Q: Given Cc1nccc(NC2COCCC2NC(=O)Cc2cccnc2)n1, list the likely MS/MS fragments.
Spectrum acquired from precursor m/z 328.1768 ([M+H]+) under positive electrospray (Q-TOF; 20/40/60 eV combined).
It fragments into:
          m/z    intensidad    asignación
=========================================
      83.0493             4        C5H7O+
      92.0498             6        C6H6N+
      93.0475             4
     110.0719            10       C5H8N3+
     120.0449            18       C7H6NO+
     122.0719             5       C6H8N3+
     162.1032             5      C9H12N3+
     192.1139            12    C10H14N3O+
     209.1406            22    C10H17N4O+
     235.1198             3   C11H15N4O2+
     310.1673             8    C17H20N5O+
     328.1788           100   C17H22N5O2+
Collision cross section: 174.1
